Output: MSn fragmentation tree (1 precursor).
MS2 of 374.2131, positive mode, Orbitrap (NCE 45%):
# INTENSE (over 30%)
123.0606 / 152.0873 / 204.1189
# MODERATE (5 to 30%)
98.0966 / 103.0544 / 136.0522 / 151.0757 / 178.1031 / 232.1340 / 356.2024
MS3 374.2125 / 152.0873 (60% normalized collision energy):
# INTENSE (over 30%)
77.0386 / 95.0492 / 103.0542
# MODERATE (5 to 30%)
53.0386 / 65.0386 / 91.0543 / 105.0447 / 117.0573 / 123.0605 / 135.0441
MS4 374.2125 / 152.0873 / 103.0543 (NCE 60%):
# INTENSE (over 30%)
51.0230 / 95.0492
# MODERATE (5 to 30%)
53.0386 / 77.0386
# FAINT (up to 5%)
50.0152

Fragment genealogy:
C22H29FNO3+, minus C13H18O3 gives C9H11FN+, minus CH4FN gives C8H7+
{"adduct": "[M+H]+", "formula": "C22H28FNO3", "class": "Methoxybenzenes", "name": "Volinanserin", "smiles": "COc1cccc(C(O)C2CCN(CCc3ccc(F)cc3)CC2)c1OC"}
